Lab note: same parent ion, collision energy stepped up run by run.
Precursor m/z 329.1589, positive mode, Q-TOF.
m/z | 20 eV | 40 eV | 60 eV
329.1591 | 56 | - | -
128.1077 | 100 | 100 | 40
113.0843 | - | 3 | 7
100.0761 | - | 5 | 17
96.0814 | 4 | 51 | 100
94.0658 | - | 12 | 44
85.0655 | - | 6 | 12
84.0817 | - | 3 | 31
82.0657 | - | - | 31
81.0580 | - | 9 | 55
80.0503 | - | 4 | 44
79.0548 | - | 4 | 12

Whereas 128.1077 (C7H14NO+) is the most intense fragment under gentle conditions, 96.0814 (C6H10N+) prevails under harsh ones.
- What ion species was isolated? [M+H]+
- Fragment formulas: 128.1077 C7H14NO+, 100.0761 C5H10NO+, 96.0814 C6H10N+, 85.0655 C5H9O+, 84.0817 C5H10N+, 82.0657 C5H8N+
- Formula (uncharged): C15H19F3N4O
- Best-matching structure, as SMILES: N#Cc1ccc(C(F)(F)F)nc1N(C)CC1CC(OC)CN1C
